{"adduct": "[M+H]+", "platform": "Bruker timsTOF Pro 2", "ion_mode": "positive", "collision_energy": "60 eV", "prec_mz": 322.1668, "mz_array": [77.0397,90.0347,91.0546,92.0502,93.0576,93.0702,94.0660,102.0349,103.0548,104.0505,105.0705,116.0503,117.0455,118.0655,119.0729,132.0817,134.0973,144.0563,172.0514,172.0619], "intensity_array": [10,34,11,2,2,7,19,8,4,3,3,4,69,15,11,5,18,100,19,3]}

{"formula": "C18H19N5O", "fragments": "144.0563 C8H6N3+, 117.0455 C7H5N2+, 90.0347 C6H4N+", "smiles": "Cn1cccc1C1CCCN1C(=O)c1ccc(-c2ncn[nH]2)cc1"}
